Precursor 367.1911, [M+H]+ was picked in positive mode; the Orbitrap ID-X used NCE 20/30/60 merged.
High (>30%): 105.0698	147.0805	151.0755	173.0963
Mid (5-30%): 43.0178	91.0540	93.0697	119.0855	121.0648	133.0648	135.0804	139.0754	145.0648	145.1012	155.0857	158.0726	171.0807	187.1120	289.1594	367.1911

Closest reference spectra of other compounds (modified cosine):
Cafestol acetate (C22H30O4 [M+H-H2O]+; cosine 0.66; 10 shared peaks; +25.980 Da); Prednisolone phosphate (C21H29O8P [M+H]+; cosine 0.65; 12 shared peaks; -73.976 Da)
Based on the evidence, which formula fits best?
C23H26O4
Top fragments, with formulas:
173.0963 C12H13O+, 158.0726 C11H10O+, 151.0755 C9H11O2+, 147.0805 C10H11O+, 133.0648 C9H9O+, 121.0648 C8H9O+, 105.0698 C8H9+, 43.0178 C2H3O+
Q: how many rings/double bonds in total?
11
SMILES:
C12(C)CC=C3C(CCC4=CC(=O)C=CC43C)C1CC=C2C(=O)COC(C)=O
